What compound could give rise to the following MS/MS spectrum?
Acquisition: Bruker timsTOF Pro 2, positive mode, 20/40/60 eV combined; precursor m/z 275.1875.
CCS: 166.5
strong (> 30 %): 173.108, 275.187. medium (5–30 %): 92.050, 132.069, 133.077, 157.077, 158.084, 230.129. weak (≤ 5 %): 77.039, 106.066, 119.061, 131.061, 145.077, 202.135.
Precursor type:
[M+H]+
Composition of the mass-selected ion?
C15H23N4O+
List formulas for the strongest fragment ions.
230.129 C13H16N3O+, 173.108 C11H13N2+, 158.084 C10H10N2+, 157.077 C10H9N2+, 133.077 C8H9N2+
Formula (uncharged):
C15H22N4O
What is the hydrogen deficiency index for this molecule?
7
Write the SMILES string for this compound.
c1ccc2nc(C(C)(C)NC(=O)CN(C)C)n(C)c2c1
